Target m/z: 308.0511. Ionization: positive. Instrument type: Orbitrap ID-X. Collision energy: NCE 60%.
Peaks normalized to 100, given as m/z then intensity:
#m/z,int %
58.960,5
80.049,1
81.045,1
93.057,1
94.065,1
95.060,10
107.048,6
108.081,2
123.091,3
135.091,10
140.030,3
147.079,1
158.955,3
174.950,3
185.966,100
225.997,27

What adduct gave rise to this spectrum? [M+H]+
Formula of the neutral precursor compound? C12H14BrN5
Groups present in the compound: aniline nitrogen; pyrazole; pyrimidine; aryl bromide
Top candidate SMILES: Cc1cnn(CC2CN(c3ncc(Br)cn3)C2)c1
